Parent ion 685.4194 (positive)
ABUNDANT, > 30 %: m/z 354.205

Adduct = [2M+Na]+
Neutral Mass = 331.2147
Formula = C20H29NO3
Fragments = 354.205 C20H29NNaO3+
Instrument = Bruker timsTOF Pro 2
Collision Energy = 40 eV
Ccs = 278.6
